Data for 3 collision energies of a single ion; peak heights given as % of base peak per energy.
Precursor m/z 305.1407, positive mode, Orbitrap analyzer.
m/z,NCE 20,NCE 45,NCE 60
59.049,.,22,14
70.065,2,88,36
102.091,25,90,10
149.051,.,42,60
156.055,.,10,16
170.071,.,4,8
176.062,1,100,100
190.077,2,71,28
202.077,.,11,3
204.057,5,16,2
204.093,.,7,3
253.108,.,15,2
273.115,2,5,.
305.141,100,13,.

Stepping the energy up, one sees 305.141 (C15H18FN4O2+) lose its lead to 176.062 (C9H7FN3+).
- What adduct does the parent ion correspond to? [M+H]+
- List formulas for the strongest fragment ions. 253.108 C14H13N4O+, 204.057 C10H7FN3O+, 202.077 C11H9FN3+, 190.077 C10H9FN3+, 176.062 C9H7FN3+, 156.055 C9H6N3+, 149.051 C8H6FN2+, 102.091 C5H12NO+
- What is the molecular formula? C15H17FN4O2
- Structural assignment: COCCN1CCN(c2ncnc3cccc(F)c23)CC1=O
